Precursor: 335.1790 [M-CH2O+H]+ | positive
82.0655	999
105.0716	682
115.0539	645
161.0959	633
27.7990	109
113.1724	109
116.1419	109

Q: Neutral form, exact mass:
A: 364.1821
Q: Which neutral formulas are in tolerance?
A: C19H28N2O3S (+0.6 ppm), C18H30ClFO4 (+1.7 ppm), C16H29FN2O4S (-2.5 ppm); 59 CHNOPSFCl formulas within 10 ppm
Q: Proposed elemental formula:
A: C19H28N2O3S
Q: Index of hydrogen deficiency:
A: 7
Q: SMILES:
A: CC(CCC(=O)N1CCOC2(CCS(=N)(=O)CC2)C1)c1ccccc1
Q: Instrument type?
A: Bruker timsTOF Pro 2
Q: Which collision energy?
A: 40 eV
Q: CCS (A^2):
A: 174.0
